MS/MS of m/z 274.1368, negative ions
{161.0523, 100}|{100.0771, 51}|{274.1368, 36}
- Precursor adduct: [M-H]-
- State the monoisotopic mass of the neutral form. 275.1434
- What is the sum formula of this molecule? C15H18FN3O
- What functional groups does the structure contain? amide, benzene ring, pyridine, aryl fluoride
- In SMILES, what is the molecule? CCCNC(=O)CCNc1ccc2ccc(F)cc2n1
- Known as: 3-[(7-fluoroquinolin-2-yl)amino]-N-propylpropanamide
- MS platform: Bruker timsTOF Pro 2
- Which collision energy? 20 eV
- Collision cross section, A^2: 166.3
